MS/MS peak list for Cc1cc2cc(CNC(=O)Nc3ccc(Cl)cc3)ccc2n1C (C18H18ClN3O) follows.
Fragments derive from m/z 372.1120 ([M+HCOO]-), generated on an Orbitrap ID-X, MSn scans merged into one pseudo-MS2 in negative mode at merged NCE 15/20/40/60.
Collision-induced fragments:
over 30% at m/z 44.998, 126.011 [C6H5ClN-].
5 to 30% at m/z 326.106 [C18H17ClN3O-].
